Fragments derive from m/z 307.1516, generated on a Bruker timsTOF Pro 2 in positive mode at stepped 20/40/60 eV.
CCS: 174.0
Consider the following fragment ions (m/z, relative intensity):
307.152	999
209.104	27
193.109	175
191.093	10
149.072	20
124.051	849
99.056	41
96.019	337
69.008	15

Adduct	[M+H]+
Formula	C13H18N6O3
Smiles	CCn1ncc(C(=O)N2CC(O)C(Oc3cnn(C)c3)C2)n1
